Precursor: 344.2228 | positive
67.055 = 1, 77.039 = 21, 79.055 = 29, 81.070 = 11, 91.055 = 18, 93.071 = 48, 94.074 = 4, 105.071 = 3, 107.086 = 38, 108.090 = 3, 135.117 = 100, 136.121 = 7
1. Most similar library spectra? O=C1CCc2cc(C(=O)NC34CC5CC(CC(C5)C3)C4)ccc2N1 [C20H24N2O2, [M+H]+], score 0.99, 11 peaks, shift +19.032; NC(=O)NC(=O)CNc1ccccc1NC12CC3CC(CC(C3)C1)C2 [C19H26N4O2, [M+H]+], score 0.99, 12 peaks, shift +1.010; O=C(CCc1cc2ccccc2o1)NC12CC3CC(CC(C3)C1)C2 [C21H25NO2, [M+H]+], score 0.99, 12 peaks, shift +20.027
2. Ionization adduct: [M+H]+
3. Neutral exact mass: 343.2147
4. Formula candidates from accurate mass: C14H29N7OS (+0.3 ppm), C16H32F3NOS (-0.4 ppm), C21H29NO3 (+2.3 ppm), C16H30ClN5O (+4.8 ppm); 19 CHNOPSFCl formulas within 10 ppm
5. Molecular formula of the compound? C21H29NO3
6. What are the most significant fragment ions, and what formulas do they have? 135.117 C10H15+; 107.086 C8H11+; 93.071 C7H9+
7. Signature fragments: 91.055 = benzyl/tropylium; 77.039 = phenyl
8. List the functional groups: amide, methoxy, benzene ring
9. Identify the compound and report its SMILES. COc1ccc(CCC(=O)NC23CC4CC(CC(C4)C2)C3)cc1OC
10. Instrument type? Bruker timsTOF Pro 2
11. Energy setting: 60 eV
12. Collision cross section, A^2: 188.0
